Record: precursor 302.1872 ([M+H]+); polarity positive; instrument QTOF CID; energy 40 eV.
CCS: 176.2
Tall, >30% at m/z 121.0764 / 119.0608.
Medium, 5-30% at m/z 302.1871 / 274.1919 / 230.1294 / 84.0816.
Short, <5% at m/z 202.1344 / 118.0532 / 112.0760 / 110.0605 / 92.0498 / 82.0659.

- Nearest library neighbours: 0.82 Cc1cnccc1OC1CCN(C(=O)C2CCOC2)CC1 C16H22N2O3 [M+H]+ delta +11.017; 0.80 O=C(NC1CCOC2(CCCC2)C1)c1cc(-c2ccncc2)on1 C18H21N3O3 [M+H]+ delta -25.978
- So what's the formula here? C17H23N3O2
- What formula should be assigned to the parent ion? C17H24N3O2+
- Anyone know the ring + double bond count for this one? 8
- Best-matching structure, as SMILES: c1(C(=O)N2CCCC(OCC3CC3)C2)ccnc(C2CC2)n1
- Identified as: 2-cyclopropyl-4-[3-(cyclopropylmethoxy)piperidine-1-carbonyl]pyrimidine
